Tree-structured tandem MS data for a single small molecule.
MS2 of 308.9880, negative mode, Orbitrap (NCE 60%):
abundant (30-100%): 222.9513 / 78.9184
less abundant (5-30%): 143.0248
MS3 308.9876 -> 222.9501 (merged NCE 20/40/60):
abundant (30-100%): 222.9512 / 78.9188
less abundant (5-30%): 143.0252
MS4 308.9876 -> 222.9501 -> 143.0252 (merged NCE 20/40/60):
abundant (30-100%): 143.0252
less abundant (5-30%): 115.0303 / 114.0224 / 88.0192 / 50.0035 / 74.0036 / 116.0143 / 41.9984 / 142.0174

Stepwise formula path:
C12H10BrN2O3- -(C4H6O2)-> C8H4BrN2O- -(BrH)-> C8H3N2O-
ADDUCT: [M-H]-
FORMULA: C12H11BrN2O3
SMILES: CC(Cn1cnc2ccc(Br)cc2c1=O)C(=O)O
NAME: 3-(6-Bromo-4-oxoquinazolin-3(4H)-yl)-2-methylpropanoic acid
